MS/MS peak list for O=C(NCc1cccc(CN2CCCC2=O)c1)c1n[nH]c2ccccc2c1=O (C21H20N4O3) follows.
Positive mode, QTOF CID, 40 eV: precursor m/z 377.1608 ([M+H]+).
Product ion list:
INTENSE, 30-100%: 105.070
MODERATE, 5-30%: 188.107; 173.035; 120.081
FAINT, 0-5%: 249.103; 145.040; 103.054; 79.054
